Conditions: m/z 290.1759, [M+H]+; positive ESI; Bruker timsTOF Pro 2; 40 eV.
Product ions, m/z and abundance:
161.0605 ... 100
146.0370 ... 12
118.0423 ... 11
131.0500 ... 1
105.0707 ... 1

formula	C17H23NO3
smiles	COc1ccc2oc(CN3CCCC(CCO)C3)cc2c1
name	2-{1-[(5-methoxy-1-benzofuran-2-yl)methyl]piperidin-3-yl}ethan-1-ol
